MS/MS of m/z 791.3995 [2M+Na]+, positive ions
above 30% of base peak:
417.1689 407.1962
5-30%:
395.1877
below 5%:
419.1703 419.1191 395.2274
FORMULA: C22H28N2O4
PRECURSOR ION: C44H56N4NaO8+
INSTRUMENT: Bruker timsTOF Pro 2
COLLISION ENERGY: 40 eV
CCS: 275.5
